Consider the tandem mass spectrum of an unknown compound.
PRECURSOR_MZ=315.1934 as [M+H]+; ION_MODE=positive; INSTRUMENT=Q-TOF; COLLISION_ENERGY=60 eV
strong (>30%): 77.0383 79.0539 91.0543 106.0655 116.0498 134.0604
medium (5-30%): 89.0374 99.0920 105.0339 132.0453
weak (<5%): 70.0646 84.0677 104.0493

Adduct [M+H]+ -> M = 315.1934 - 1.0073 = 314.1861 Da
Neutral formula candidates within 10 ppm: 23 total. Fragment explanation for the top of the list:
C13H23FN6O2 -1.7 ppm, 80%
C16H22N6O +2.0 ppm, 100%
C14H27N4O2P -3.3 ppm, 80%
C13H26N6OS -8.8 ppm, 80%
Fragment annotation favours C16H22N6O, with a +2.0 ppm error and RDBE of 9.
Going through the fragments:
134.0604 C8H8NO+, loss of C8H15N5
116.0498 C8H6N+, loss of C8H17N5O
106.0655 C7H8N+, loss of C9H15N5O
99.0920 C5H11N2+, loss of C11H12N4O
91.0543 C7H7+, loss of C9H16N6O
79.0539 C6H7+, loss of C10H16N6O
77.0383 C6H5+, loss of C10H18N6O; phenyl
This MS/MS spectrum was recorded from CNc1ccccc1C(=O)N1CCN(Cc2n[nH]c(C)n2)CC1, which has the formula C16H22N6O.
